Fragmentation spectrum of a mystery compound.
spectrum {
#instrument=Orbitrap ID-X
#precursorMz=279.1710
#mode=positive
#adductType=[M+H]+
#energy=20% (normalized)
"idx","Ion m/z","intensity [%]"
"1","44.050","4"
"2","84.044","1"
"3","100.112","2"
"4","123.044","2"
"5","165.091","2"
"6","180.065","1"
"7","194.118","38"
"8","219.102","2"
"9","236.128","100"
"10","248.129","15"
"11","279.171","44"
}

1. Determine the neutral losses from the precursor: CH5N (methylamine) to 248.129
2. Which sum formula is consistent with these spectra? C15H22N2O3
3. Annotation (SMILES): C(CNC)C(=O)N1CCc2cc(OC)c(OC)cc2C1
